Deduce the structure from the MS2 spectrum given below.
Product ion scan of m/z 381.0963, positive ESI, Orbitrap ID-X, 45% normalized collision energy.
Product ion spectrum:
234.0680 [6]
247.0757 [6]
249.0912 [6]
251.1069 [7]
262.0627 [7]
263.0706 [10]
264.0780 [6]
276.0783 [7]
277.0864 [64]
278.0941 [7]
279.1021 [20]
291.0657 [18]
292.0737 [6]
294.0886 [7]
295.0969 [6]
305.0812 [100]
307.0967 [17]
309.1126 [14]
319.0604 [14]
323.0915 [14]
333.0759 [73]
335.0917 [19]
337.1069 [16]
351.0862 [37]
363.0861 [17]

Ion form [M+H]+; neutral M computed as 381.0963 - 1.0073 = 380.0890.
Mass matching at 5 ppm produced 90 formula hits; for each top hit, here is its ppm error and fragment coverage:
C11H14F2N6O7 -0.5 ppm, 99%
C13H17F5O7 -1.1 ppm, 100%
C21H16O7 -1.5 ppm, 100%
C12H18FN4O7P -1.8 ppm, 97%
Result: C21H16O7 (-1.5 ppm, RDBE 14). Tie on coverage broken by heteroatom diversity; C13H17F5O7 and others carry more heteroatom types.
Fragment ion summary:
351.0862 C20H15O6+, loss of formaldehyde (CH2O)
335.0917 C20H15O5+, loss of formic acid (or H2O + CO) (CH2O2)
333.0759 C20H13O5+, loss of CH4O2
305.0812 C19H13O4+, loss of C2H4O3
291.0657 C18H11O4+, loss of C3H6O3
279.1021 C18H15O3+, loss of C3H2O4
277.0864 C18H13O3+, loss of C3H4O4
Best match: Diphyllin (C21H16O7), SMILES COc1cc2c(O)c3c(c(-c4ccc5c(c4)OCO5)c2cc1OC)C(=O)OC3
Identify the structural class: Lignans, neolignans and related compounds / Arylnaphthalene lignans
